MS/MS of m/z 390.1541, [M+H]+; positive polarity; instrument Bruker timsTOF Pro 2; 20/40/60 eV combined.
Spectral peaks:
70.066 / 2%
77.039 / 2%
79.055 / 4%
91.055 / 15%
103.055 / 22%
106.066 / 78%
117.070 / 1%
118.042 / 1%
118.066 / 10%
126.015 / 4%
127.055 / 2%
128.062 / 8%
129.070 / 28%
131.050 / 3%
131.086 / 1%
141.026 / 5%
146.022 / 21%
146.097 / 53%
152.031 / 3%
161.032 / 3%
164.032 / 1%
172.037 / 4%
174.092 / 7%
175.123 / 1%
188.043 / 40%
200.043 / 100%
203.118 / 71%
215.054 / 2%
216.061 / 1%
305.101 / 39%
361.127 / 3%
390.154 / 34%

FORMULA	C19H18F3N5O
GROUPS	amide, secondary amine, benzene ring, pyridine, trifluoromethyl
SMILES	c1(CNC(C(=O)NC2CC2)c2ccccc2)nnc2ccc(C(F)(F)F)cn12
